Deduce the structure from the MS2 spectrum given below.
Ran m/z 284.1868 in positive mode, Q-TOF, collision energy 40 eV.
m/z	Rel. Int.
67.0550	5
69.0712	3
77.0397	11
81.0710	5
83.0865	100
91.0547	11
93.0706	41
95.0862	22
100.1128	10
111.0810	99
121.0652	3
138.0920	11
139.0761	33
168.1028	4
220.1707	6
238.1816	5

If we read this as [M+H]+, the neutral should be 284.1868 - 1.0073 = 283.1795 Da.
Against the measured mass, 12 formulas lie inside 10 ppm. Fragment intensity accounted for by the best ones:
C16H21N5 -0.6 ppm, 24%
C15H25NO4 +4.1 ppm, 68%
C13H22FN5O -4.6 ppm, 56%
C15H26ClN3 -7.1 ppm, 26%
C16H26FNS +8.9 ppm, 24%
Peak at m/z 139.0761: consistent with C8H11O2+ from C15H25NO4, impossible for C13H22FN5O.
The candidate C15H25NO4 wins on explained fragment intensity; error +4.1 ppm, RDBE 4.
Sub-formulas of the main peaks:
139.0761 C8H11O2+, loss of C7H15NO2
138.0920 C8H12NO+, loss of C7H14O3
111.0810 C7H11O+, loss of C8H15NO3
95.0862 C7H11+, loss of C8H15NO4
93.0706 C7H9+, loss of C8H17NO4
83.0865 C6H11+, loss of C9H15NO4
77.0397 C6H5+, loss of C9H21NO4
Assign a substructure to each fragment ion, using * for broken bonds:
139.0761 *C(=O)C12CCCC1OCC2
111.0810 *C12CCCC1OCC2
83.0865 *CC(*)(CC)CC
Hence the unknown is CCC(CC)(CNC(=O)C12CCCC1OCC2)C(=O)O, corresponding to C15H25NO4.
